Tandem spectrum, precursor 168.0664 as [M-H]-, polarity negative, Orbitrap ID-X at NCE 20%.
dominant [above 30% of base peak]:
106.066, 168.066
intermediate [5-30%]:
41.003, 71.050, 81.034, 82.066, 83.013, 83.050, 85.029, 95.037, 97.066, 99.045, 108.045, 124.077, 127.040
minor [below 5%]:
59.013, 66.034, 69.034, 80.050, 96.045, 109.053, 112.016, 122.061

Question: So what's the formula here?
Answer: C8H11NO3
Question: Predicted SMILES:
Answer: Cc1noc(C)c1CCC(=O)O
